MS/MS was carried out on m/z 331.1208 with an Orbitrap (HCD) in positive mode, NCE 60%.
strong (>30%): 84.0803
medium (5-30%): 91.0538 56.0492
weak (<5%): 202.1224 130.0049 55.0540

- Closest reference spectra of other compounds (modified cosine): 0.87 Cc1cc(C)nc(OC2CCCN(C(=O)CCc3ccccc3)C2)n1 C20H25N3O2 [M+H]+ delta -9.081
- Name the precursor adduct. [M+H]+
- what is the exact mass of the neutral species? 330.1135
- Which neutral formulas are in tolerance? C18H19ClN2O2 (+0.1 ppm), C10H23ClN4O4S (+2.0 ppm), C9H23N4O5PS (+2.6 ppm), C12H23FO7S (-4.0 ppm); 30 CHNOPSFCl formulas within 5 ppm
- Composition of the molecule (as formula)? C18H19ClN2O2
- Precursor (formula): C18H20ClN2O2+
- Label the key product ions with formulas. 91.0538 C7H7+; 84.0803 C5H10N+; 56.0492 C3H6N+
- Characteristic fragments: 91.0538 = benzyl/tropylium, 84.0803 = tetrahydropyridinium (piperidine type)
- Output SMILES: O=C(Cc1ccccc1)N1CCCC(Oc2ccncc2Cl)C1
